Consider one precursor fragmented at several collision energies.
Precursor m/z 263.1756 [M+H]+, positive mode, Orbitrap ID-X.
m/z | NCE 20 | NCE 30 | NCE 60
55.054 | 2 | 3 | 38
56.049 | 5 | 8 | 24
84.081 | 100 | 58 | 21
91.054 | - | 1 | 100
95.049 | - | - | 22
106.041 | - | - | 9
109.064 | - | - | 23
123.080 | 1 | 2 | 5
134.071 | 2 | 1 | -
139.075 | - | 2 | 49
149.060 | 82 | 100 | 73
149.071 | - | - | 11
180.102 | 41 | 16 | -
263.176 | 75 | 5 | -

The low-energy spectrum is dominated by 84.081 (C5H10N+), the high-energy spectrum by 91.054 (C7H7+).
Fragments: 180.102 C10H14NO2+; 149.060 C9H9O2+; 109.064 C7H9O+; 95.049 C6H7O+; 91.054 C7H7+; 84.081 C5H10N+; 56.049 C3H6N+; 55.054 C4H7+
Formula: C15H22N2O2
Smiles: COc1cc(C(=O)N(C)C2CCNCC2)ccc1C
